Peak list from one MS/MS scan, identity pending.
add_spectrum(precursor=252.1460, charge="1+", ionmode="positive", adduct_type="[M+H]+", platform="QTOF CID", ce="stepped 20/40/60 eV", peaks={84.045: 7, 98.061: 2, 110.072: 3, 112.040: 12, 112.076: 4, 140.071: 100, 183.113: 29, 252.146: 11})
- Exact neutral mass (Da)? 251.1382
- Which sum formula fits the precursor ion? C11H18N5O2+
- Major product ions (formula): 183.113 C9H15N2O2+; 140.071 C7H10NO2+; 112.076 C6H10NO+; 112.040 C5H6NO2+; 84.045 C4H6NO+
- What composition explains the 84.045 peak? C4H6NO+
- Anyone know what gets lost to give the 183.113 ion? C2H3N3
- Anyone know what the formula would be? C11H17N5O2
- Double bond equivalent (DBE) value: 6
- Substructures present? amide, lactam
- Proposed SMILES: CN1CC(C(=O)NCCCn2cncn2)CC1=O
